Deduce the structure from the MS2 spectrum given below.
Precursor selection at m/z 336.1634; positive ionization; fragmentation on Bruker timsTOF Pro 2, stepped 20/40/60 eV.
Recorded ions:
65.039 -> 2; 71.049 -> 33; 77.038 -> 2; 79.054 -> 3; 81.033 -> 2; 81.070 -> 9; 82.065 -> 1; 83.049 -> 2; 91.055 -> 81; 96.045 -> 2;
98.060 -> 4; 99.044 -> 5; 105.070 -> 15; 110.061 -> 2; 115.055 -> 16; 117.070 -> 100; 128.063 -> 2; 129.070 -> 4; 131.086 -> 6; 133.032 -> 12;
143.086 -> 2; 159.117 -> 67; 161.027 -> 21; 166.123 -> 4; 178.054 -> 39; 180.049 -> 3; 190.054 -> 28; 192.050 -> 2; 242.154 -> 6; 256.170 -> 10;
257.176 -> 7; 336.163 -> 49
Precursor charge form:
[M+H]+
Identify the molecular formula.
C18H25NO3S
Any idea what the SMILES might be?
CC1C(Cc2ccccc2)CCN1C(=O)C1(S(C)(=O)=O)CCC1
Which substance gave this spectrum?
3-benzyl-1-(1-methanesulfonylcyclobutanecarbonyl)-2-methylpyrrolidine
